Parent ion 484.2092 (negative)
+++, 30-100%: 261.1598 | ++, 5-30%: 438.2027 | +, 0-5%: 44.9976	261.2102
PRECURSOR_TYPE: [M+HCOO]-. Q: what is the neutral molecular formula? C24H29N3O5. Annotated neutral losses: CH2O2 (formic acid from the adduct) to 438.2027. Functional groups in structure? amide, methoxy, urea, benzene ring, piperidine. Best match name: N1-(2,3-DIHYDRO-1,4-BENZODIOXIN-6-YL)-N3-[(3-METHOXYPHENYL)METHYL]-3-METHYLPIPERIDINE-1,3-DICARBOXAMIDE. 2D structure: COc1cccc(CNC(=O)C2(C)CCCN(C(=O)Nc3ccc4c(c3)OCCO4)C2)c1. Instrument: Orbitrap ID-X. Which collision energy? NCE 20%.
